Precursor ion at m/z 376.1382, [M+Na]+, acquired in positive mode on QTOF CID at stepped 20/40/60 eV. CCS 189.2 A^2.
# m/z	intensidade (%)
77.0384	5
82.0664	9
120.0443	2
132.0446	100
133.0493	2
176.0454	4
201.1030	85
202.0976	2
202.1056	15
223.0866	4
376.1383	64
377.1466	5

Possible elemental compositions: C18H19N5O3 (+0.5 ppm), C11H24FN7OS2 (+6.2 ppm), C16H16FN9 (-6.5 ppm), C18H19F4N3 (-7.2 ppm), C9H22F3N5O6 (-9.2 ppm); 53 CHNOPSFCl formulas within 10 ppm
Which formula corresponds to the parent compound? C18H19N5O3
Which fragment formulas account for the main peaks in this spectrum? 201.1030 C12H13N2O+; 132.0446 C8H6NO+; 82.0664 C5H8N+
Anything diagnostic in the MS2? 77.0384 = phenyl
What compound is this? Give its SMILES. O=C(NC1CC1)c1noc(C2CCCN2Cc2nc3ccccc3o2)n1
